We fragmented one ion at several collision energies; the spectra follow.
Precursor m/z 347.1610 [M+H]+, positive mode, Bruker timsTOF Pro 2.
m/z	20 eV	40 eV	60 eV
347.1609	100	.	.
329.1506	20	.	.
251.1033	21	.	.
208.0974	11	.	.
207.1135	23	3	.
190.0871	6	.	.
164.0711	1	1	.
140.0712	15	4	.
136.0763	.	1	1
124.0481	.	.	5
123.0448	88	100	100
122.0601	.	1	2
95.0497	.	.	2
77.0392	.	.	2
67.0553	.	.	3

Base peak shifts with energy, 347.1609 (C18H23N2O5+) first, then 123.0448 (C7H7O2+) at the top of the ramp.
Determine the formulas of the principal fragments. 329.1506 C18H21N2O4+, 251.1033 C12H15N2O4+, 208.0974 C11H14NO3+, 207.1135 C11H15N2O2+, 140.0712 C7H10NO2+, 123.0448 C7H7O2+. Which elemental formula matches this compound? C18H22N2O5. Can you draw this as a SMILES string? Cc1cc(C)c(C(=O)NC2COCC2NC(=O)c2oc(C)cc2C)o1.
